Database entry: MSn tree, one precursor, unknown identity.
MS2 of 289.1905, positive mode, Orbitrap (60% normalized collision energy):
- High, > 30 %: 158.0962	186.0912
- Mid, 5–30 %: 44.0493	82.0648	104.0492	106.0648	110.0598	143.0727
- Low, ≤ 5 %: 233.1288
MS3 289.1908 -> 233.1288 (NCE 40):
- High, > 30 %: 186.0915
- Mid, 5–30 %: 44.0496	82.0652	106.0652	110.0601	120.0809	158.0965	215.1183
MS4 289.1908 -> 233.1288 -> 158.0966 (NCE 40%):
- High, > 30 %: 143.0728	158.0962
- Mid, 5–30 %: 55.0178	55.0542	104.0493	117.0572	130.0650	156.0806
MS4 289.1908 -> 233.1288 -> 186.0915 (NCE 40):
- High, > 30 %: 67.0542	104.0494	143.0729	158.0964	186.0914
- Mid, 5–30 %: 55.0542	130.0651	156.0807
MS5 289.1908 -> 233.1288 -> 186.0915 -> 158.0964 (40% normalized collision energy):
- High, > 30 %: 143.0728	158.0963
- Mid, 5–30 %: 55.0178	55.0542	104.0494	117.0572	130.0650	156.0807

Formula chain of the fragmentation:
C17H25N2O2+ -(C4H8)-> C13H17N2O2+ -(C2H5NO2)-> C11H12N+
C17H25N2O2+ -(C4H8)-> C13H17N2O2+ -(CH5NO)-> C12H12NO+ -(CO)-> C11H12N+
Adduct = [M+H]+
Formula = C17H24N2O2
Smiles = C1C2CNCC2(C(=O)OC(C)(C)C)CN1c1ccccc1
